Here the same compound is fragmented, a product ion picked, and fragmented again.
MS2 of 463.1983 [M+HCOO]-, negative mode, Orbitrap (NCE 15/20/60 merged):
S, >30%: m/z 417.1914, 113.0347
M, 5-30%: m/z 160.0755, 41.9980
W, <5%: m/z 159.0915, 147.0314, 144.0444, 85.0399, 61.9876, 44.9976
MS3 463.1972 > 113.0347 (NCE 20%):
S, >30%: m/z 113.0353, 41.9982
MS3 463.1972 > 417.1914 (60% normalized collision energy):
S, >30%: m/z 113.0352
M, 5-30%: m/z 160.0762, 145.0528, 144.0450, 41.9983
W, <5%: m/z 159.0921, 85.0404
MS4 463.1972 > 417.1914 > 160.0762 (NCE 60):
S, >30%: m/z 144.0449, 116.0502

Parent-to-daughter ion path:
C25H27N4O5- -(C21H22N2O3)-> C4H5N2O2-
C25H27N4O5- -(CH2O2)-> C24H25N4O3- -(C14H15N3O2)-> C10H10NO-
1. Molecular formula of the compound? C24H26N4O3
2. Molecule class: Organic acids and derivatives > Carboxylic acids and derivatives
3. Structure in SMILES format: c1(OC)ccc2c(c1)cc(C(=O)NC(C)C(=O)NCCc1c[nH]c3ccccc13)n2C
